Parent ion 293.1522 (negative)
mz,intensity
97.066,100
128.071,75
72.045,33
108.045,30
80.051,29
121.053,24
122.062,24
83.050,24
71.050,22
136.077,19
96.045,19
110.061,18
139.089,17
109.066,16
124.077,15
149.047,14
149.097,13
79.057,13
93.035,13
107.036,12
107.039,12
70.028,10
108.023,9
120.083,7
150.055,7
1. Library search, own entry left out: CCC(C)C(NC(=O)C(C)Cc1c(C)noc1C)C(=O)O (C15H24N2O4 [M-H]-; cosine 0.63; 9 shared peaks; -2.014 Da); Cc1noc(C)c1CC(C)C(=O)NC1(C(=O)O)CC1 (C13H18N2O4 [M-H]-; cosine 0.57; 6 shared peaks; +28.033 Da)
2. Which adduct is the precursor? [M-H]-
3. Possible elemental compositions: C15H28ClFS (+3.6 ppm), C15H22N2O4 (+5.2 ppm), C12H24ClFN4O (-9.5 ppm); 22 CHNOPSFCl formulas within 10 ppm
4. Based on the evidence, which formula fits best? C15H22N2O4
5. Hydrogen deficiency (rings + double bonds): 6
6. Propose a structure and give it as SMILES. OC(=O)C(C)(NC(=O)C(C)Cc1c(C)noc1C)C1CC1
7. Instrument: Bruker timsTOF Pro 2
8. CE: 60 eV
9. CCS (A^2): 172.9
